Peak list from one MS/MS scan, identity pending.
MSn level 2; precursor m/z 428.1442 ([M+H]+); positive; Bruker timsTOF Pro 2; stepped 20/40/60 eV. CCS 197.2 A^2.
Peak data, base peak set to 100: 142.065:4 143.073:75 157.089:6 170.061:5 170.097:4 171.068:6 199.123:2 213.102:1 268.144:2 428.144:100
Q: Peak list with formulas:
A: 171.068 C11H9NO+; 170.061 C11H8NO+; 143.073 C10H9N+; 142.065 C10H8N+
Q: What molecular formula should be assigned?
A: C22H22FN3O3S
Q: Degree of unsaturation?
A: 13
Q: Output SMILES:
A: c1(C)cc(C(=O)N2CCCN(S(=O)(=O)c3ccc(F)cc3)CC2)c2ccccc2n1
Q: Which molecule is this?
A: 4-[4-(4-fluorobenzenesulfonyl)-1,4-diazepane-1-carbonyl]-2-methylquinoline
